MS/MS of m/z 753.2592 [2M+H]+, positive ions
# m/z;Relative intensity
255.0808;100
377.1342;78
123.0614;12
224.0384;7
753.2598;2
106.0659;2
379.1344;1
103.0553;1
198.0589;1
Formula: C19H21FN2O3S
Smiles: CC(c1ccc(F)cc1)N(C)C(=O)c1ccc(N2CCCS2(=O)=O)cc1
Instrument: Bruker timsTOF Pro 2
Collision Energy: stepped 20/40/60 eV
Ccs: 263.9
